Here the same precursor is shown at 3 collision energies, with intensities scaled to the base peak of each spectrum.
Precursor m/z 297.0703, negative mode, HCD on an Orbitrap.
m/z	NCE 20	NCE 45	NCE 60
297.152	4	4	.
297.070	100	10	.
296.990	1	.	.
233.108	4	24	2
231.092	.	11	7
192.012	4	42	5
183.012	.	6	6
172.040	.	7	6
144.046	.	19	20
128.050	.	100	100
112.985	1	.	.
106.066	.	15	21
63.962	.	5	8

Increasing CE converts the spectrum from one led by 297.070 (C16H13N2O2S-) to one led by 128.050 (C9H6N-).
Adduct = [M-H]-
Fragments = 192.012 C9H6NO2S-, 128.050 C9H6N-, 106.066 C7H8N-
Formula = C16H14N2O2S
Smiles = Cc1ccccc1NS(=O)(=O)c1cccc2ncccc12
Name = N-(2-methylphenyl)quinoline-5-sulfonamide
